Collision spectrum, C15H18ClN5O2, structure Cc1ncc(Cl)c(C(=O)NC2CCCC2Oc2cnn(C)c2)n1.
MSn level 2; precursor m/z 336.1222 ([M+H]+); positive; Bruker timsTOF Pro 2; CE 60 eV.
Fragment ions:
#1 {85.980, 12}
#2 {99.056, 6} = C4H7N2O+
#3 {99.996, 61}
#4 {110.060, 6} = C6H8NO+
#5 {127.006, 100} = C5H4ClN2+
#6 {142.030, 16}
#7 {155.037, 5}
#8 {156.045, 6}
#9 {169.054, 4}
#10 {174.103, 5} = C10H12N3+
#11 {193.053, 4}
#12 {210.080, 5} = C10H13ClN3+
CCS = 253.4
